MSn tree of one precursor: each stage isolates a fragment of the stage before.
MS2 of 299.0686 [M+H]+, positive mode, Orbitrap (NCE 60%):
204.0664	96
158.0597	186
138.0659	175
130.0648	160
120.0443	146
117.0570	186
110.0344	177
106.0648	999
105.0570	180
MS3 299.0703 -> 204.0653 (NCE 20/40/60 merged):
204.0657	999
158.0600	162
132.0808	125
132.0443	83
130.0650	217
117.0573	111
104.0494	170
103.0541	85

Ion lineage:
C12H15N2O5S+ -(CH5NO2S)-> C11H10NO3+
Assigned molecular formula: C12H14N2O5S
Putative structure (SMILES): CNS(=O)(=O)c1ccc(N2CC(C(=O)O)CC2=O)cc1
